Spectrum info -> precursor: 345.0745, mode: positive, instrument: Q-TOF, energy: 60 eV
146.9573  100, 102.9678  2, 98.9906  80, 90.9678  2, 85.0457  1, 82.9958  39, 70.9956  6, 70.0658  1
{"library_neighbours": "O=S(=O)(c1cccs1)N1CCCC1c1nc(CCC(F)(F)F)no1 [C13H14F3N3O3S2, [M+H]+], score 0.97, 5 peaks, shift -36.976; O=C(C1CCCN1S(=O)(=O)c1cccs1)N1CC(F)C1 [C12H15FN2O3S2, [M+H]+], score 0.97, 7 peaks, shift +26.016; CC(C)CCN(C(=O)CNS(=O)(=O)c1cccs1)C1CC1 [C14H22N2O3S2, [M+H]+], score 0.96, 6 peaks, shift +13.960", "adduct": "[M+H]+", "formula": "C14H17FN2O3S2", "smiles": "O=C(C1CCCN1S(=O)(=O)c1cccs1)N1CCC=C(F)C1", "name": "5-fluoro-1-[1-(thiophene-2-sulfonyl)pyrrolidine-2-carbonyl]-1,2,3,6-tetrahydropyridine"}
